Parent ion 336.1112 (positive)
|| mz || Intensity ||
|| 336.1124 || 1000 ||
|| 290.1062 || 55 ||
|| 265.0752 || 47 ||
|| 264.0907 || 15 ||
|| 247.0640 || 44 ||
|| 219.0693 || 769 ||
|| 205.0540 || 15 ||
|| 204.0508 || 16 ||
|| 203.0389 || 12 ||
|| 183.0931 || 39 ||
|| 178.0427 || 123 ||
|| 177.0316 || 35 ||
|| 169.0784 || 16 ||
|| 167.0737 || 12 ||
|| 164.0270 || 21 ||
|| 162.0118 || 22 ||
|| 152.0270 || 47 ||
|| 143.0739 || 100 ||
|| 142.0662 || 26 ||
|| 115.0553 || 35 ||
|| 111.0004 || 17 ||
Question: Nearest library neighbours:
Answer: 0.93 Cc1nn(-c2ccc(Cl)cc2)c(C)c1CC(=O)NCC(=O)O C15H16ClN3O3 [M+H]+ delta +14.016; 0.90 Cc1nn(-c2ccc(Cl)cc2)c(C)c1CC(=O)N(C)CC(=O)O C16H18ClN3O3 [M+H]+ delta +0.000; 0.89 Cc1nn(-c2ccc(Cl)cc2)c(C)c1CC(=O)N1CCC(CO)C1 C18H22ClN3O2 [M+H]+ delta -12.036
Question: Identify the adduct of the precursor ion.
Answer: [M+H]+
Question: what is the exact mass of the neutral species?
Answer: 335.1037
Question: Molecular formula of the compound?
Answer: C16H18ClN3O3
Question: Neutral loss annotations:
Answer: CH2O2 (formic acid (or H2O + CO)) to 290.1062
Question: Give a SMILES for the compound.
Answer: Cc1nn(-c2ccc(Cl)cc2)c(C)c1CC(=O)NC(C)C(=O)O
Question: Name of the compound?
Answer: (2S)-2-{2-[1-(4-chlorophenyl)-3,5-dimethyl-1H-pyrazol-4-yl]acetamido}propanoic acid
Question: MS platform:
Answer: Bruker timsTOF Pro 2
Question: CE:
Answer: stepped 20/40/60 eV
Question: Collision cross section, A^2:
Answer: 183.9
